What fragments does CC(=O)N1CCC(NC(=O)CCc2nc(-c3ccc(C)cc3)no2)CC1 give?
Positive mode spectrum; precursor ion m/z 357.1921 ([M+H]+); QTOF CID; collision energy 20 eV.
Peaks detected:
[84.0817 16]
[126.0920 100]
[187.0882 3]
[215.0824 4]
[225.1242 21]
[315.1831 4]
[357.1930 73]
CCS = 180.3
